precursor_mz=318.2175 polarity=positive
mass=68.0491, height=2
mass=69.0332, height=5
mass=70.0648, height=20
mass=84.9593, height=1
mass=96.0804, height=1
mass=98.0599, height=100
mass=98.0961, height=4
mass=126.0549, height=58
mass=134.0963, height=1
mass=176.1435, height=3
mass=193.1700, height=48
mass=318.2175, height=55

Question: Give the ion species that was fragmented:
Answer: [M+H]+
Question: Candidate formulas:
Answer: C18H27N3O2 (-0.3 ppm), C11H27N9S (-2.5 ppm), C13H27F4N3O (+3.8 ppm), C15H28FN3O3 (-3.9 ppm), C11H24FN9O (+4.5 ppm); 7 CHNOPSFCl formulas within 5 ppm
Question: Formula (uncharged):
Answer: C18H27N3O2
Question: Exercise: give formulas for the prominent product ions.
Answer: 193.1700 C12H21N2+, 126.0549 C6H8NO2+, 98.0599 C5H8NO+
Question: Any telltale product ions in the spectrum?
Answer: 70.0648 = pyrrolinium (proline/pyrrolidine immonium)
Question: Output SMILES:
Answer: C(=O)(CN1CCCC1=O)N1N=C2CCCCC2C12CCCCC2
Question: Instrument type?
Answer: Orbitrap ID-X
Question: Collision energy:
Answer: merged NCE 20/30/60
